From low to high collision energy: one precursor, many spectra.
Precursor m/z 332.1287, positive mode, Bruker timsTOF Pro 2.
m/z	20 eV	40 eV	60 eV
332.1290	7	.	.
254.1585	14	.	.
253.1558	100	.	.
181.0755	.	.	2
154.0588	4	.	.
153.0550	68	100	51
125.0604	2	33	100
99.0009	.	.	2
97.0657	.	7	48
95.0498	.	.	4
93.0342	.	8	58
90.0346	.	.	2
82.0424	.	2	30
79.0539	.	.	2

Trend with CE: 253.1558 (C13H21N2O3+) dominant early, 125.0604 (C7H9O2+) dominant late.
Q: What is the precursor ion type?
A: [M+H]+
Q: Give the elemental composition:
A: C13H21N3O5S
Q: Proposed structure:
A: COC(=O)c1oc(CN2CCCN(S(N)(=O)=O)CC2)cc1C
